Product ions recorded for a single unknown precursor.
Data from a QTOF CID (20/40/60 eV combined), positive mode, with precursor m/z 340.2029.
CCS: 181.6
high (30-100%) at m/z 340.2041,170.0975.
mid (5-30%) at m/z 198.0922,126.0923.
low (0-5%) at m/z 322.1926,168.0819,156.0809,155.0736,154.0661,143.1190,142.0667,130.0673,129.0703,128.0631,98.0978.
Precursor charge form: [M+H]+
What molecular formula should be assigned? C20H25N3O2
Compound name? 2-(2,4-dimethylquinolin-3-yl)-N-[1-(2-oxopyrrolidin-1-yl)propan-2-yl]acetamide
Inferred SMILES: Cc1nc2ccccc2c(C)c1CC(=O)NC(C)CN1CCCC1=O
